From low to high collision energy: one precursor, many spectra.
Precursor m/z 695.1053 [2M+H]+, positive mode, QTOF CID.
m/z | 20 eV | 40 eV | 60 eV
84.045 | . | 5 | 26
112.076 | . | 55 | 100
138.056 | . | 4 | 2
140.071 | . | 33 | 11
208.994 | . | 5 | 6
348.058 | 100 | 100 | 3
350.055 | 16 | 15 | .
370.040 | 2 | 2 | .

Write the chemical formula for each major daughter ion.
112.076 C6H10NO+; 84.045 C4H6NO+
Molecular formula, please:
C16H14ClN3O2S
Give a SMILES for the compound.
CCN1CC(c2nc(-c3sc4ccccc4c3Cl)no2)CC1=O
